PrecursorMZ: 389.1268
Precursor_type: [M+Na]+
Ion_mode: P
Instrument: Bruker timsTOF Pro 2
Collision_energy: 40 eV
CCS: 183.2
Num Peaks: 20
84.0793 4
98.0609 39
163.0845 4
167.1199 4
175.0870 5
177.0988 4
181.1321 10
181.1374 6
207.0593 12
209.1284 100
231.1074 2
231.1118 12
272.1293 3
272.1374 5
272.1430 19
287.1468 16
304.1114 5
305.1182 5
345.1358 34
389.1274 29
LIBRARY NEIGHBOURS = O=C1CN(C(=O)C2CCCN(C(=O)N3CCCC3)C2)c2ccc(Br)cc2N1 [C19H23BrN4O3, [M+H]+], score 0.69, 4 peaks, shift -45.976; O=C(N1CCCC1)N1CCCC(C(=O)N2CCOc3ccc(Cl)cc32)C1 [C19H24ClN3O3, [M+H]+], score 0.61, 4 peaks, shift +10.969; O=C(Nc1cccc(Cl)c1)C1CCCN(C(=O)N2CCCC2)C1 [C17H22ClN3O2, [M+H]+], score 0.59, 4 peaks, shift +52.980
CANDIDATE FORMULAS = C16H22N4O4S (+3.8 ppm), C16H25F3N2S2 (-9.7 ppm), C12H15F5N8 (+9.8 ppm); 95 CHNOPSFCl formulas within 10 ppm
FORMULA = C16H22N4O4S
FRAGMENTS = 345.1358 C15H22N4NaO2S+, 304.1114 C15H18N3O2S+, 209.1284 C11H17N2O2+, 207.0593 C10H11N2OS+, 175.0870 C10H11N2O+, 163.0845 C7H12N2NaO+, 98.0609 C5H8NO+, 84.0793 C5H10N+
NEUTRAL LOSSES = CO2 (carbon dioxide) to 345.1358
DIAGNOSTIC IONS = 84.0793 = tetrahydropyridinium (piperidine type)
SMILES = O=C(O)c1csc(CNC(=O)C2CCCN(C(=O)N3CCCC3)C2)n1
